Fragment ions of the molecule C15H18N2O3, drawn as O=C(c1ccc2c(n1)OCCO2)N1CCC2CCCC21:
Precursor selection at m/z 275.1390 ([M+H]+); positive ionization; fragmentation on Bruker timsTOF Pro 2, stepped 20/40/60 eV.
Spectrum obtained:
80.0134,18 "C4H2NO+"
95.0861,3 "C7H11+"
136.0399,100 "C7H6NO2+"
164.0348,37 "C8H6NO3+"
181.0613,13 "C8H9N2O3+"
193.0612,12 "C9H9N2O3+"
275.1398,64 "C15H19N2O3+"
